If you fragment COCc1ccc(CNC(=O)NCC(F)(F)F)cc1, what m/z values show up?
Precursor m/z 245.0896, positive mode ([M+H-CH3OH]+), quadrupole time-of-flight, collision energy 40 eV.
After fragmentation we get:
65.038 2
77.039 36 C6H5+
80.031 4 C2H4F2N+
80.049 3
91.055 100 C7H7+
93.071 28
100.037 11 C2H5F3N+
103.055 6
105.058 2
106.010 5 C3H2F2NO+
118.065 12 C8H8N+
119.050 4 C8H7O+
119.072 6 C8H9N+
120.081 12 C8H10N+
146.062 4 C9H8NO+
